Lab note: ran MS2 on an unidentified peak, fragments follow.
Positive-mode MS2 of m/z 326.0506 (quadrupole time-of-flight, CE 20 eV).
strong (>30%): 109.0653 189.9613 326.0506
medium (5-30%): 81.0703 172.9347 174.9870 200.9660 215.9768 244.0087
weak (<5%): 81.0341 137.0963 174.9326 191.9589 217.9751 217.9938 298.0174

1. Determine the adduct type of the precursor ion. [M+H]+
2. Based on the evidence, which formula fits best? C13H16BrN3O2
3. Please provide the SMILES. c1coc(CC(C)NC(=O)c2c(Br)cnn2CC)c1
4. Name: 4-bromo-1-ethyl-N-[1-(furan-2-yl)propan-2-yl]-1H-pyrazole-5-carboxamide
